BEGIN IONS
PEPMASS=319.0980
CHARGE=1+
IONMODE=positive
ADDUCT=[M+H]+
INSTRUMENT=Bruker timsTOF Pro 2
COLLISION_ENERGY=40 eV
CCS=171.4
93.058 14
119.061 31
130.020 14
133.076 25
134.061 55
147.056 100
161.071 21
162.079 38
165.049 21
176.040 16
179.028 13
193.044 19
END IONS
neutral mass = 318.0899
formula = C13H14N6O2S
rdbe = 10
name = 1-(2-methoxy-5-methylphenyl)-5-{[(5-methyl-1,3,4-oxadiazol-2-yl)methyl]sulfanyl}-1H-1,2,3,4-tetrazole
smiles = COc1ccc(C)cc1-n1nnnc1SCc1nnc(C)o1
